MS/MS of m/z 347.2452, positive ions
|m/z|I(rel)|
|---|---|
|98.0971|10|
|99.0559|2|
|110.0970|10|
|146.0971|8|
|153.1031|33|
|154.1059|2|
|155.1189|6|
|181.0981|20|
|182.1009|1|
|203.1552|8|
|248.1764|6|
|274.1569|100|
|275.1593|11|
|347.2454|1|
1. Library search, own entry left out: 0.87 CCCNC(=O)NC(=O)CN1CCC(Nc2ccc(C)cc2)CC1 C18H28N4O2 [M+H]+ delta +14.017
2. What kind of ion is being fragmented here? [M+H]+
3. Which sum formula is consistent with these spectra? C19H30N4O2
4. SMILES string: CC(C(=O)NC(=O)NC(C)(C)C)N1CCC(Nc2ccccc2)CC1
5. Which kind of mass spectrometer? Bruker timsTOF Pro 2
6. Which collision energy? 20/40/60 eV combined
7. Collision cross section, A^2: 193.9
